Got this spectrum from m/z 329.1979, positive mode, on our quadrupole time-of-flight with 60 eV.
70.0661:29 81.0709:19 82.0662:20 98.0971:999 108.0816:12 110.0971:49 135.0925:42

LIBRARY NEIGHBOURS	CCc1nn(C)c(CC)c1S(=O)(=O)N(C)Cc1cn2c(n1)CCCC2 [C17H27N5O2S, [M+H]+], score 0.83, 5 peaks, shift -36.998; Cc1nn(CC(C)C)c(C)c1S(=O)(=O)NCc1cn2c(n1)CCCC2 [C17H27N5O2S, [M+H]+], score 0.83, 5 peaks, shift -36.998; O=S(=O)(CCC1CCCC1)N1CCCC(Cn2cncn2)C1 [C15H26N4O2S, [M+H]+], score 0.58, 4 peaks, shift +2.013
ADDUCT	[M+H]+
NEUTRAL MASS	328.1899
CANDIDATE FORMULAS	C18H24N4O2 (+2.1 ppm), C14H29FO7 (+2.7 ppm), C13H25ClN8 (+4.7 ppm), C11H29FN6S2 (+8.3 ppm); 29 CHNOPSFCl formulas within 10 ppm
FORMULA	C18H24N4O2
FRAGMENTS	135.0925 C8H11N2+, 110.0971 C7H12N+, 98.0971 C6H12N+
SMILES	Cc1ccccc1Cc1nnc(CN2CCCCC2(C)C(N)=O)o1
NAME	2-methyl-1-({5-[(2-methylphenyl)methyl]-1,3,4-oxadiazol-2-yl}methyl)piperidine-2-carboxamide
